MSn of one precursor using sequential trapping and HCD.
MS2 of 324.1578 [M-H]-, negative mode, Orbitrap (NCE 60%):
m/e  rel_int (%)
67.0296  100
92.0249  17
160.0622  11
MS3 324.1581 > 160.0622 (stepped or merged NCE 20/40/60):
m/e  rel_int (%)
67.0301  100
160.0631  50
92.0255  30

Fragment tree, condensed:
C16H18N7O- -(C9H12N2O)-> C7H6N5-
formula	C16H19N7O
smiles	OC1CC(Cn2cccn2)CC1Nc1nccc(-n2ccnc2)n1
name	rac-(1R,2R)-2-{[4-(1H-imidazol-1-yl)pyrimidin-2-yl]amino}-4-[(1H-pyrazol-1-yl)methyl]cyclopentan-1-ol
